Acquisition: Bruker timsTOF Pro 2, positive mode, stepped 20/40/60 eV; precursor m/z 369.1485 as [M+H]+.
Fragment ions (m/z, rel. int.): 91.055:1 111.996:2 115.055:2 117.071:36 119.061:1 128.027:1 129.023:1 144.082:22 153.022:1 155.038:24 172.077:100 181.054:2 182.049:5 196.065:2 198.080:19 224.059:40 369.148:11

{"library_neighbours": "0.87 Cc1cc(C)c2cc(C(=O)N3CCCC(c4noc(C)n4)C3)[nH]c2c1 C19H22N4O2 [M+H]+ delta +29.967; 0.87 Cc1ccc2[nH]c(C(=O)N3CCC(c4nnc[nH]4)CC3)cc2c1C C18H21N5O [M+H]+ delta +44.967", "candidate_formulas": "C12H19F3N6O4 (-2.1 ppm), C20H21ClN4O (+2.3 ppm), C9H20F4N6O5 (-5.2 ppm), C13H26ClN4O4P (+8.7 ppm); 99 CHNOPSFCl formulas within 10 ppm", "formula": "C20H21ClN4O", "precursor_ion": "C20H22ClN4O+", "smiles": "Cc1ccc2[nH]c(C(=O)N3CCN(c4ncccc4Cl)CC3)cc2c1C"}
